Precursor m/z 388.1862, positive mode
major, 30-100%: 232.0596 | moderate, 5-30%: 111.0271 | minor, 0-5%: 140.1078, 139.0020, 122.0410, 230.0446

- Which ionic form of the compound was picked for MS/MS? [M+H]+
- Formula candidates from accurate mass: C12H27ClFN7O4 (-2.0 ppm), C15H25F4N3O4 (+2.1 ppm), C21H26FN3OS (+2.2 ppm), C16H26F5N3S (+5.6 ppm); 80 CHNOPSFCl formulas within 10 ppm
- Anyone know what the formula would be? C21H26FN3OS
- Propose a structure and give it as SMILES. CN1CCC(CC(=O)NC2CCCc3nc(-c4ccc(F)cc4)sc32)CC1
- Instrument: Bruker timsTOF Pro 2
- Collision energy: 40 eV
- Collision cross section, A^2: 198.0
